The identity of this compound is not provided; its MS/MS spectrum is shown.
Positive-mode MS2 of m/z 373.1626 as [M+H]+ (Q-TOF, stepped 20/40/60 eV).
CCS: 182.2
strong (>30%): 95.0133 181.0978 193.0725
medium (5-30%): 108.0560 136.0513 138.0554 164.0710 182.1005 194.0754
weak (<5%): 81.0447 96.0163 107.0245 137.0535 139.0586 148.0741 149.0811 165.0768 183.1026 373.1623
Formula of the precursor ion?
C17H21N6O4+
Loss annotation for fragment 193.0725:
C9H12N2O2
Predicted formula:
C17H20N6O4
Structure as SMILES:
Cn1c(=O)c2[nH]c(CN3CCN(C(=O)c4ccco4)CC3)nc2n(C)c1=O
